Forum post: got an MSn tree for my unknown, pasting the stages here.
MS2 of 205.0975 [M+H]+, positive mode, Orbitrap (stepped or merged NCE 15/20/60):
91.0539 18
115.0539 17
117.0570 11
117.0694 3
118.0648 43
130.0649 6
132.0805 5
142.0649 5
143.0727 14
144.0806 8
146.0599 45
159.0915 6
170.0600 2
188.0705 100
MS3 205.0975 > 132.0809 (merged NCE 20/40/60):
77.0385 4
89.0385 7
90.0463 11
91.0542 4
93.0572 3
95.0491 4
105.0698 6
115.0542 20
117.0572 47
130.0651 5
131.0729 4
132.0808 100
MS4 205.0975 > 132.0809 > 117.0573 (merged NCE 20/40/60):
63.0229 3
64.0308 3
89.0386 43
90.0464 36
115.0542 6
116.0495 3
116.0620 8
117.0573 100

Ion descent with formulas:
C11H13N2O2+ -(C2H3NO2)-> C9H10N+ -(CH3)-> C8H7N+
formula: C11H12N2O2
class: Indolyl carboxylic acids and derivatives
smiles: NC(Cc1c[nH]c2ccccc12)C(=O)O
name: L-tryptophan
